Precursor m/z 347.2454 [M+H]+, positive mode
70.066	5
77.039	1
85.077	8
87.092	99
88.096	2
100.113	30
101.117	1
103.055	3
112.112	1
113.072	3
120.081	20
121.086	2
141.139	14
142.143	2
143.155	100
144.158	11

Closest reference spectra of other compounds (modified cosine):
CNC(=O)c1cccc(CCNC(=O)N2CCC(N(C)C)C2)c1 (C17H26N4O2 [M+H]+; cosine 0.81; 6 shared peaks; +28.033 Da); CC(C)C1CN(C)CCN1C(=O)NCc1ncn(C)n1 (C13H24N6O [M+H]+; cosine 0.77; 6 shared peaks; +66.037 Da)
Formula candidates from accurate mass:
C17H35N2O3P (-1.2 ppm), C19H30N4O2 (+3.6 ppm), C19H38OS2 (+5.0 ppm); 15 CHNOPSFCl formulas within 10 ppm
Neutral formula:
C19H30N4O2
Annotated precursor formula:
C19H31N4O2+
Determine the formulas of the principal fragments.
143.155 C8H19N2+, 141.139 C8H17N2+, 120.081 C8H10N+, 100.113 C6H14N+, 87.092 C4H11N2+
Propose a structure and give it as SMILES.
CC(=O)Nc1ccc(CCNC(=O)N2CCN(CC(C)C)CC2)cc1
Which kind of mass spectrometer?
Bruker timsTOF Pro 2
Energy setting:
60 eV
Collision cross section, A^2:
177.8
